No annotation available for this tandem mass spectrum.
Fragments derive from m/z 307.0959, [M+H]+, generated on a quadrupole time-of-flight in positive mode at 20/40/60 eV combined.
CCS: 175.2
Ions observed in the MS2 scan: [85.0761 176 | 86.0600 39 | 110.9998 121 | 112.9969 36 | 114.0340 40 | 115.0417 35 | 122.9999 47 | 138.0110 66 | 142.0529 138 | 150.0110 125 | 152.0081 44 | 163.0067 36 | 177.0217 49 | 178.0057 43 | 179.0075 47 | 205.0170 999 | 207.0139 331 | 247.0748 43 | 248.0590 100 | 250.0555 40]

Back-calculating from [M+H]+, 307.0959 - 1.0073 yields a neutral mass of 306.0886 Da.
Of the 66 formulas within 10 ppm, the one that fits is C14H15ClN4O2 (+0.9 ppm, RDBE 9).
Working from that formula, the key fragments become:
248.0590 C12H11ClN3O+, loss of C2H5NO
205.0170 C10H6ClN2O+, loss of C4H10N2O
142.0529 C9H6N2+, loss of C5H10ClN2O2
110.9998 C6H4Cl+, loss of C8H12N4O2
85.0761 C4H9N2+, loss of C10H7ClN2O2
Structural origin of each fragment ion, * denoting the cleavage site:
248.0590 *CCNC(=O)c1cnn(-c2ccc(Cl)cc2)c1
205.0170 *C(=O)c1cnn(-c2ccc(Cl)cc2)c1
142.0529 *c1ccc(-n2cc(*)cn2)cc1
110.9998 *c1ccc(Cl)cc1
The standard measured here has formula C14H15ClN4O2 and structure CC(=O)NCCNC(=O)c1cnn(-c2ccc(Cl)cc2)c1.
